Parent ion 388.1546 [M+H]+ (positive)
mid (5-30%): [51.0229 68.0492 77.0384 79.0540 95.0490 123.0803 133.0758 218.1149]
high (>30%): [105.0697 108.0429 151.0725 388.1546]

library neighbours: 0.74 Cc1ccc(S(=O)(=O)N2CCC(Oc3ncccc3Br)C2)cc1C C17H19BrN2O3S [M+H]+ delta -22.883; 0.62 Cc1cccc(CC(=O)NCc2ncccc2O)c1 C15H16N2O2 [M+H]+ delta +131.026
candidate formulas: C17H21N7O2S (-1.1 ppm), C12H21F4N7OS (+2.3 ppm), C15H30ClNO6S (-2.4 ppm), C14H27FNO8P (+3.9 ppm); 51 CHNOPSFCl formulas within 5 ppm
formula: C17H21N7O2S
fragments: 218.1149 C9H12N7+, 151.0725 C5H7N6+, 105.0697 C8H9+, 68.0492 C4H6N+, 51.0229 C4H3+
groups: sulfonamide, benzene ring, piperazine, pyrimidine
smiles: Cc1ccc(S(=O)(=O)N2CCN(c3ncnc4c3nnn4C)CC2)c(C)c1
instrument: Orbitrap ID-X, MSn scans merged into one pseudo-MS2
collision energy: NCE 20/40/45/60 merged
